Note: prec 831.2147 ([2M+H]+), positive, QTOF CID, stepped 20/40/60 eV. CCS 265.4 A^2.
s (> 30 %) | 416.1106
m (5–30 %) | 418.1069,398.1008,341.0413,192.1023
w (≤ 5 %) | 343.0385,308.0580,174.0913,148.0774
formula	C20H21N3O3S2
fragments	341.0413 C17H13N2O2S2+; 192.1023 C11H14NO2+
rdbe	12
smiles	C(O)CCNC(=O)c1ccc(CSc2nc3sc4c(c3c(=O)[nH]2)CCC4)cc1
